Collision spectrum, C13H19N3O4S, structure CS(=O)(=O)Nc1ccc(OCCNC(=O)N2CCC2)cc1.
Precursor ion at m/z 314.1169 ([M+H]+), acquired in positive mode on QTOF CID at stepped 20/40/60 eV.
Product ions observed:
INTENSE [above 30% of base peak]	84.045 [C4H6NO+], 127.087 [C6H11N2O+], 314.117 [C13H20N3O4S+]
MODERATE [5-30%]	99.056 [C4H7N2O+]
FAINT [below 5%]	231.081 [C9H15N2O3S+], 235.132 [C12H17N3O2+]
